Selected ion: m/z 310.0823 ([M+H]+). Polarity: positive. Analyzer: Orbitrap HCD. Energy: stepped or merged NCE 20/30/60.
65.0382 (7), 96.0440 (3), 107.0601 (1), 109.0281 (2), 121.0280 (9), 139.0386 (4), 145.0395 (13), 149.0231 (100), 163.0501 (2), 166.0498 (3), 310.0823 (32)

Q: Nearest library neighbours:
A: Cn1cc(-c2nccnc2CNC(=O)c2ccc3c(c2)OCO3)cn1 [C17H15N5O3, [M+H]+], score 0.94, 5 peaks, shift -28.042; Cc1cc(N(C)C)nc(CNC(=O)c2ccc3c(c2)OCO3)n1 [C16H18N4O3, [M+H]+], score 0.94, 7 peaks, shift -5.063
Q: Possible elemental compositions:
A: C16H11N3O4 (+0.2 ppm), C13H12FN3O5 (-3.5 ppm), C12H18F2NO2PS (-4.4 ppm); 26 CHNOPSFCl formulas within 5 ppm
Q: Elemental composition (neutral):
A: C16H11N3O4
Q: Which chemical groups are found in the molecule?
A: amide, benzene ring, pyridine
Q: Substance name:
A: N-[3-(PYRIDIN-2-YL)-1,2-OXAZOL-5-YL]-2H-1,3-BENZODIOXOLE-5-CARBOXAMIDE
Q: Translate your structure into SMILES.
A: O=C(Nc1cc(-c2ccccn2)no1)c1ccc2c(c1)OCO2
